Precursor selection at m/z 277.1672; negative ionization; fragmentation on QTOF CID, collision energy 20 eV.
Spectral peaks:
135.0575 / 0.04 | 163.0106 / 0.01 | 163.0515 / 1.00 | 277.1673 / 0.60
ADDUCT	[M-H]-
FORMULA	C14H22N4O2
PRECURSOR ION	C14H21N4O2-
FRAGMENTS	163.0515 C8H7N2O2-, 135.0575 C7H7N2O-
SMILES	Cc1nc(C)c(CC(=O)N2CC(C)NC(C)C2)c(=O)[nH]1
